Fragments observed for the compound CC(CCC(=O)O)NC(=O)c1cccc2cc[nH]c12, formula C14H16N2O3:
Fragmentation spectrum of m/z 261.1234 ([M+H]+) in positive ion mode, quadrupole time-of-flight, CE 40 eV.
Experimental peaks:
144.0448(76) <C9H6NO+>
116.0498(100) <C8H6N+>
89.0383(6)
CCS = 160.1
